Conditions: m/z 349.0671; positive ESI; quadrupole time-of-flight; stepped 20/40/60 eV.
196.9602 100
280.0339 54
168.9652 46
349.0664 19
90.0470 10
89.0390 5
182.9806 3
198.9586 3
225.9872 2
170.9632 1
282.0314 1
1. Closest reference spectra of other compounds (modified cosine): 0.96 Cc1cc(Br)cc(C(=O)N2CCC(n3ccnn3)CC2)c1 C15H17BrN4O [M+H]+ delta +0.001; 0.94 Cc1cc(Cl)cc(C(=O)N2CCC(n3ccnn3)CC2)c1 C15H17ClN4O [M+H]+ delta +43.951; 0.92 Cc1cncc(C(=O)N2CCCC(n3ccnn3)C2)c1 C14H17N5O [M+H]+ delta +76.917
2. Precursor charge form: [M+H]+
3. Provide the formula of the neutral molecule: C15H17BrN4O
4. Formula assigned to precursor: C15H18BrN4O+
5. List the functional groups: amide; benzene ring; piperidine; aryl bromide
6. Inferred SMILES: Cc1cc(Br)cc(C(=O)N2CCC(n3cncn3)CC2)c1
7. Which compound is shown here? 1-(3-bromo-5-methylbenzoyl)-4-(1H-1,2,4-triazol-1-yl)piperidine
